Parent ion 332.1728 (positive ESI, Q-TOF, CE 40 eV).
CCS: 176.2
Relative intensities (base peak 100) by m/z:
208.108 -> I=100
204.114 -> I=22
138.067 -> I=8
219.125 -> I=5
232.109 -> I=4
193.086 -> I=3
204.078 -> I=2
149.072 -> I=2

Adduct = [M+H]+
Formula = C16H21N5O3
Smiles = COc1cc(N2CCCC(O)(Cc3nc(C4CC4)no3)C2)ncn1
